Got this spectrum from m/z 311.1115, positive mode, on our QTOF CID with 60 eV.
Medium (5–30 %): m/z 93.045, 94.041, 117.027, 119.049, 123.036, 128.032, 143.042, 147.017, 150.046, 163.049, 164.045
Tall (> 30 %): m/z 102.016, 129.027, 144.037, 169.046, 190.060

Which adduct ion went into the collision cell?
[M+H]+
Elemental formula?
C14H13F3N4O
Which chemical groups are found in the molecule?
amide, aniline nitrogen, benzene ring, pyrimidine, trifluoromethyl
Any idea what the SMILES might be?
CC(Nc1nccc(C(F)(F)F)n1)C(=O)Nc1ccccc1
Compound:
N-phenyl-2-{[4-(trifluoromethyl)pyrimidin-2-yl]amino}propanamide
